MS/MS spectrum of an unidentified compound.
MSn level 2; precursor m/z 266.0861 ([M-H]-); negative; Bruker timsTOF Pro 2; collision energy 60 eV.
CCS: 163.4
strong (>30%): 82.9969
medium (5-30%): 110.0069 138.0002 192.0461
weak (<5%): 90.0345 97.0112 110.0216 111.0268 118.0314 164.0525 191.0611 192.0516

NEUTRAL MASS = 267.0929
FORMULA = C13H17NO3S
RDBE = 6
GROUPS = carboxylic acid, amide, piperidine, thiophene
SMILES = O=C(O)CCC1CCCN(C(=O)c2ccsc2)C1
NAME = 3-[1-(thiophene-3-carbonyl)piperidin-3-yl]propanoic acid
